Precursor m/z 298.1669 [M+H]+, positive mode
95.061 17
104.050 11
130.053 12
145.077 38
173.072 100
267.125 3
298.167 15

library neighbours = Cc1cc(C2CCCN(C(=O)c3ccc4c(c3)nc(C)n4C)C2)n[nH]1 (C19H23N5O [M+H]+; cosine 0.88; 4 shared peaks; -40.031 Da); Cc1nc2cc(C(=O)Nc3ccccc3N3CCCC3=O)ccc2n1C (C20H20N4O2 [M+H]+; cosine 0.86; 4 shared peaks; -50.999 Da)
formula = C16H19N5O
smiles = Cc1nc2cc(C(=O)N(C)Cc3nccn3C)ccc2n1C
instrument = Bruker timsTOF Pro 2
collision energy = 20/40/60 eV combined
ccs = 176.1
